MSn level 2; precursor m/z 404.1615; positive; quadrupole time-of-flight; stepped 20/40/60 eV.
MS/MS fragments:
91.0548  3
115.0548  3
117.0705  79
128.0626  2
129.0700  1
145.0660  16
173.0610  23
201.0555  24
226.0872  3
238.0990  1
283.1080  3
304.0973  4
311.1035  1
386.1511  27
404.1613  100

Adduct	[M+H]+
Formula	C23H21N3O4
Smiles	Cc1cc(C)c2c(=O)cc(C(=O)Nc3c(C)n(C)n(-c4ccccc4)c3=O)oc2c1
